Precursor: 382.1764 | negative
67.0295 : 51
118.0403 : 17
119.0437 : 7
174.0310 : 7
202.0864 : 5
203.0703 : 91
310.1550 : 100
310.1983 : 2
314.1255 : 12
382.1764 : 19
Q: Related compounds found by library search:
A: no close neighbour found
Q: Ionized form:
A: [M-H]-
Q: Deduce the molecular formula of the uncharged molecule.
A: C21H25N3O4
Q: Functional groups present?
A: amide; benzene ring; imidazole
Q: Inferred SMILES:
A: C(=O)(NCCCn1ccnc1)C(C)Oc1ccc2c(CCC)cc(=O)oc2c1
Q: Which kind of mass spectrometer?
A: Orbitrap ID-X
Q: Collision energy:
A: stepped or merged NCE 15/20/60
